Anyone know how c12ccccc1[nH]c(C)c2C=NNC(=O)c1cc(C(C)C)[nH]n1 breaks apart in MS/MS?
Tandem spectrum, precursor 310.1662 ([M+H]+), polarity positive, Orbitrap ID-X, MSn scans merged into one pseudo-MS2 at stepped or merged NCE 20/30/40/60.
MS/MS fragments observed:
strong (>30%): 130.0650 [C9H8N+] 142.0525 [C9H6N2+] 155.0814 157.0760 [C10H9N2+] 310.1664 [C17H20N5O+]
medium (5-30%): 77.0385 [C6H5+] 89.0385 94.0525 [C5H6N2+] 95.0491 103.0541 114.0337 [C8H4N+] 115.0416 [C8H5N+] 137.0709 [C7H9N2O+] 154.0975 [C7H12N3O+] 156.0681 [C10H8N2+] 174.1027 [C10H12N3+]
weak (<5%): 88.0307 132.0807 [C9H10N+] 140.0580 179.0929 [C8H11N4O+]
